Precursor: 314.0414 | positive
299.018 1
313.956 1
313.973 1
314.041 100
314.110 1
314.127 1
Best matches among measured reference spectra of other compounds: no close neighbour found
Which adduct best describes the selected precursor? [M+H]+
Uncharged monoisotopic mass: 313.0344
From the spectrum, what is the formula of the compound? C15H11N3OS2
Determine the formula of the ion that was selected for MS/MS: C15H12N3OS2+
Instrument: Orbitrap ID-X
Collision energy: NCE 20
